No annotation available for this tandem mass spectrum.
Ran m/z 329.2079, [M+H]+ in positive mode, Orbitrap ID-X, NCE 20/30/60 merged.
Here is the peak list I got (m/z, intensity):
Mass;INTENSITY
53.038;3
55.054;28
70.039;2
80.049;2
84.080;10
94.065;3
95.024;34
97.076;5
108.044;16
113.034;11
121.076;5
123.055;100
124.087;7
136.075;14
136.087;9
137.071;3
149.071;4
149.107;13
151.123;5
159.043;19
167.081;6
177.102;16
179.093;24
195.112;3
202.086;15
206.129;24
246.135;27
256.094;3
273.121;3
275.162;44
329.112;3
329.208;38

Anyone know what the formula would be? C17H24N6O
Connectivity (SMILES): CCn1nccc1C(=O)N1CCCCC1c1nncn1CC1CC1
Name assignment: 2-[4-(CYCLOPROPYLMETHYL)-4H-1,2,4-TRIAZOL-3-YL]-1-(1-ETHYL-1H-PYRAZOLE-5-CARBONYL)PIPERIDINE
